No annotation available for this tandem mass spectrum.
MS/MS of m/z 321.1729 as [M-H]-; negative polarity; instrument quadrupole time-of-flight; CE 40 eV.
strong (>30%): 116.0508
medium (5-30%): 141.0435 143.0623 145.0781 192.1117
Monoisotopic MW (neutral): 322.1794
Formula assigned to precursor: C19H21N4O-
Annotate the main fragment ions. 145.0781 C9H9N2-; 143.0623 C9H7N2-; 116.0508 C8H6N-
Determine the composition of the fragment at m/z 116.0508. C8H6N-
Which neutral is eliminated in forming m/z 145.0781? C10H12N2O
Neutral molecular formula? C19H22N4O
What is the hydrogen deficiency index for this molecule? 11
Substructures: urea; benzene ring; indole; piperidine
Output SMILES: c12ccccc1[nH]c(CNC(=O)N1CCC(n3cccc3)CC1)c2
Name: N-[(1H-indol-2-yl)methyl]-4-(1H-pyrrol-1-yl)piperidine-1-carboxamide
